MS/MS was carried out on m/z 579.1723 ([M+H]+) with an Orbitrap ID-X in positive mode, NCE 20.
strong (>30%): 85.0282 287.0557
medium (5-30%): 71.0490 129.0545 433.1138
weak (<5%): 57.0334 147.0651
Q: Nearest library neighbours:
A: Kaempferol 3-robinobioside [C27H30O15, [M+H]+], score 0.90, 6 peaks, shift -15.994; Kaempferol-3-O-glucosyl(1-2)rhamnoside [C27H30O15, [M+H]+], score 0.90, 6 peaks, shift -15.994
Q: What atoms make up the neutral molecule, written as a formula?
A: C27H30O14
Q: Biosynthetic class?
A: Shikimates and Phenylpropanoids > Flavonoids > Flavonols
Q: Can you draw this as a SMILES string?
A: CC1OC(Oc2cc(O)c3c(=O)c(OC4OC(C)C(O)C(O)C4O)c(-c4ccc(O)cc4)oc3c2)C(O)C(O)C1O
Q: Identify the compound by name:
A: Kaempferitrin
Q: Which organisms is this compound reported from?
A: Arabidopsis thaliana, Chenopodiastrum murale, Justicia spicigera, Humulus lupulus and others
